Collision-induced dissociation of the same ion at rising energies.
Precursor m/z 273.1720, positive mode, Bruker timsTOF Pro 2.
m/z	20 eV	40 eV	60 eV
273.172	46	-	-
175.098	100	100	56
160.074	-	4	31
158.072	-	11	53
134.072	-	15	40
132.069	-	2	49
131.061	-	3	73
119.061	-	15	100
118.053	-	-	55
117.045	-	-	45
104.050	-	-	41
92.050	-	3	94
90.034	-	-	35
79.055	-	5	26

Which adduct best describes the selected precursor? [M+H]+
Empirical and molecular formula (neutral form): C15H20N4O
Suggested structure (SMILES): CC1COCCC1Nc1cccc(-c2ncn(C)n2)c1
